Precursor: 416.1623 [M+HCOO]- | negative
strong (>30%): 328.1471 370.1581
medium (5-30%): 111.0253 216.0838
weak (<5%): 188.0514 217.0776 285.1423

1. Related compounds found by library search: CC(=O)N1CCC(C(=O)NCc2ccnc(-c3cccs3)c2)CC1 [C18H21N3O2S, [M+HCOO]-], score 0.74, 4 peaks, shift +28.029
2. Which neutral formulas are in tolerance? C20H22FN3O3 (-1.1 ppm), C15H31ClFN3S2 (+2.4 ppm), C16H31Cl2NO4 (+2.9 ppm), C10H26ClN9O2S (+6.0 ppm); 71 CHNOPSFCl formulas within 10 ppm
3. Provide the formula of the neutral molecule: C20H22FN3O3
4. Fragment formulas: 370.1581 C20H21FN3O3-, 328.1471 C18H19FN3O2-, 188.0514 C11H7FNO-, 111.0253 C6H4FO-
5. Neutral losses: CH2O2 (formic acid from the adduct) to 370.1581
6. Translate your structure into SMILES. CC(=O)N1CCCC(C(=O)NCc2ccc(Oc3cccc(F)c3)nc2)C1
7. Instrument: Bruker timsTOF Pro 2
8. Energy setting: 20/40/60 eV combined
9. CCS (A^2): 205.6
